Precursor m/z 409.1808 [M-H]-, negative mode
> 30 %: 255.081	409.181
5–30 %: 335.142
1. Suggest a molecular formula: C20H30N2O5S
2. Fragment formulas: 255.081 C11H15N2O3S-
3. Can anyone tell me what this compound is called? methyl 2-(1-{4-[methyl(propan-2-yl)sulfamoyl]benzamido}cyclohexyl)acetate
4. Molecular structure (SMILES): COC(=O)CC1(NC(=O)c2ccc(S(=O)(=O)N(C)C(C)C)cc2)CCCCC1
5. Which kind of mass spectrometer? Bruker timsTOF Pro 2
6. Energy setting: 20 eV
7. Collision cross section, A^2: 204.4
